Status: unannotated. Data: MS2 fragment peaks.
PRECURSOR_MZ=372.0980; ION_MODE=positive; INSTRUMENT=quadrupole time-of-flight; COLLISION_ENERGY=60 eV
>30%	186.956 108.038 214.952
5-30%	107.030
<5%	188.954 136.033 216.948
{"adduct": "[M+H]+", "neutral_mass": "371.0896", "precursor_ion": "C17H24BrFNO2+", "formula": "C17H23BrFNO2", "smiles": "Cc1ccc(F)c(Br)c1C(=O)NCC(C)(C)C1CCOCC1"}
